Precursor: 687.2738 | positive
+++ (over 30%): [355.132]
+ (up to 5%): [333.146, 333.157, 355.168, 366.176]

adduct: [2M+Na]+
formula: C15H20N6OS
fragments: 355.132 C15H20N6NaOS+
instrument: Bruker timsTOF Pro 2
collision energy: 20/40/60 eV combined
ccs: 256.7
